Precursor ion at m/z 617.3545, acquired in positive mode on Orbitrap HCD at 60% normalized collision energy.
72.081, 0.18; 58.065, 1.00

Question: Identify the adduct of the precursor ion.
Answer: [M+H]+
Question: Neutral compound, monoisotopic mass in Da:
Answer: 616.3472
Question: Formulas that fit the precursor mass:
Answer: C32H48N4O8 (0.0 ppm), C19H47F3N10O9 (-1.2 ppm), C31H46F2N8OS (-1.8 ppm), C22H46F6N8O5 (-3.8 ppm), C31H49N6O5P (-4.8 ppm); 177 CHNOPSFCl formulas within 5 ppm
Question: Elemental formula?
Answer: C32H48N4O8
Question: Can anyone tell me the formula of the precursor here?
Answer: C32H49N4O8+
Question: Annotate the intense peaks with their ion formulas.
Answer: 72.081 C4H10N+; 58.065 C3H8N+
Question: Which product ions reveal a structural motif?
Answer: 58.065 = dimethyliminium
Question: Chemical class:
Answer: Macrolactams
Question: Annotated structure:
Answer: COC1C=CC=C(C)C(=O)NC2=CC(=O)C(NCCN(C)C)=C(CC(C)CC(OC)C(O)C(C)C=C(C)C1OC(N)=O)C2=O
Question: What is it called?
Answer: alvespimycin
